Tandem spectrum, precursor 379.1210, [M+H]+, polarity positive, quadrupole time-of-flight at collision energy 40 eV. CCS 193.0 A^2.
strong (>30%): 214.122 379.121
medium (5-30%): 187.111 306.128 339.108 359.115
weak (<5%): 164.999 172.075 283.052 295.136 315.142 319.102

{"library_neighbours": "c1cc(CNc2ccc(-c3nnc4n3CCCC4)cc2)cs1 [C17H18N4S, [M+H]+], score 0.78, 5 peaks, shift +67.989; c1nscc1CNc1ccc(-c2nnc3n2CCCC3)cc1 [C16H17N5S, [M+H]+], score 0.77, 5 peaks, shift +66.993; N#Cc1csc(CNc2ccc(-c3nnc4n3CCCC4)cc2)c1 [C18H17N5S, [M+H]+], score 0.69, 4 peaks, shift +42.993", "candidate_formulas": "C13H21F3O9 (-0.1 ppm), C18H17F3N4S (+3.0 ppm), C11H22Cl2F2N6O2 (-3.2 ppm), C13H22ClF3N2O5 (-8.5 ppm); 143 CHNOPSFCl formulas within 10 ppm", "formula": "C18H17F3N4S", "fragments": "359.115 C18H17F2N4S+; 339.108 C18H16FN4S+; 214.122 C12H14N4+; 187.111 C11H13N3+", "neutral_losses": "FH (hydrogen fluoride) to 359.115", "rdbe": "11", "smiles": "c1c(CNc2ccc(-c3nnc4n3CCCC4)cc2)csc1C(F)(F)F"}
